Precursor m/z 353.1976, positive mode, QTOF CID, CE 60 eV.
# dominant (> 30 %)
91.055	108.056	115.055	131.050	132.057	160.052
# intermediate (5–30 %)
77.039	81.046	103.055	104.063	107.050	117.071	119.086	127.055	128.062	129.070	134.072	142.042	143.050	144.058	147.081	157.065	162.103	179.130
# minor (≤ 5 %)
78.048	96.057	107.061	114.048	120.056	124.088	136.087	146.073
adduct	[M+H]+
formula	C20H24N4O2
fragments	160.052 C8H6N3O+; 144.058 C8H6N3+; 132.057 C7H6N3+; 131.050 C9H7O+; 117.071 C9H9+; 115.055 C9H7+; 108.056 C5H6N3+; 91.055 C7H7+
diagnostic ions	91.055 = benzyl/tropylium
rdbe	11
smiles	COc1ccccc1C1CC1C(=O)NC1CCN(c2cccnn2)CC1
